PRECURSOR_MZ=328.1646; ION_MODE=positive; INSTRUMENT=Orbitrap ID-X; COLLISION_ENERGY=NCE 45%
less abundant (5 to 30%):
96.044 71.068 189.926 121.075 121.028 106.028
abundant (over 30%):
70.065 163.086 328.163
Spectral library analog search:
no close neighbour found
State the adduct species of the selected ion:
[M+H]+
Suggest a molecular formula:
C18H21N3O3
Exercise: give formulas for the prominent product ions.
163.086 C9H11N2O+; 121.075 C7H9N2+; 121.028 C7H5O2+; 106.028 C6H4NO+; 70.065 C4H8N+
